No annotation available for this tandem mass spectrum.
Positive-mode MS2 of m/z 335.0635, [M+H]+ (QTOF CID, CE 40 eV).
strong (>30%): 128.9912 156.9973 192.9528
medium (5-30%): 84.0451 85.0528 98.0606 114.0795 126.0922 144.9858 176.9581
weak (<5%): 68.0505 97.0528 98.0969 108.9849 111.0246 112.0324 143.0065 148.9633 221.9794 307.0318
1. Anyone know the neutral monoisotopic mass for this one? 334.0554
2. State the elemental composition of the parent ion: C13H17ClFN2O3S+
3. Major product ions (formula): 192.9528 C6H3ClFO2S+; 176.9581 C6H3ClFOS+; 148.9633 C5H3ClFS+; 126.0922 C7H12NO+; 114.0795 C5H10N2O+; 98.0606 C5H8NO+; 85.0528 C4H7NO+; 84.0451 C4H6NO+
4. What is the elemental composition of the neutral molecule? C13H16ClFN2O3S
5. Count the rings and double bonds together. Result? 6
6. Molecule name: 1-(2-chloro-5-fluorobenzenesulfonyl)-N-(oxolan-3-yl)azetidin-3-amine
7. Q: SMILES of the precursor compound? C1(NC2CCOC2)CN(S(=O)(=O)c2cc(F)ccc2Cl)C1
